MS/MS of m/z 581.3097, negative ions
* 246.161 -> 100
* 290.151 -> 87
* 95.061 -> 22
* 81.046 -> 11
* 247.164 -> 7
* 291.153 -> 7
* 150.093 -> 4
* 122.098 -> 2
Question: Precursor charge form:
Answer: [2M-H]-
Question: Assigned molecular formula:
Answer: C15H21N3O3
Question: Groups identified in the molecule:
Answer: carboxylic acid; amide; piperidine; pyrazole
Question: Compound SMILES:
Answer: Cc1cc(C(=O)N2CCC(C(=O)O)C3CCCC32)n(C)n1
Question: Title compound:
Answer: 1-(1,3-dimethyl-1H-pyrazole-5-carbonyl)-octahydro-1H-cyclopenta[b]pyridine-4-carboxylic acid
Question: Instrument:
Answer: Bruker timsTOF Pro 2
Question: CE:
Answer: 60 eV
Question: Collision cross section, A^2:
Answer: 238.3
